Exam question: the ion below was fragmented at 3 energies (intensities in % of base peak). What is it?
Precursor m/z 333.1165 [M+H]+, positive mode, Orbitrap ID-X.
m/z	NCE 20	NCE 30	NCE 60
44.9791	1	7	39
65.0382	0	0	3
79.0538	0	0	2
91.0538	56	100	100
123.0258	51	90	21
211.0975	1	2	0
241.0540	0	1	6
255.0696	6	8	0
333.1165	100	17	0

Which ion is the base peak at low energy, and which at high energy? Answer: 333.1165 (C19H17N4S+) and 91.0538 (C7H7+), respectively.
So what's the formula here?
C19H16N4S
Please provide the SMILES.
c1cccc(-c2nn(C)c3cnn(Cc4ccccc4)c(=S)c23)c1
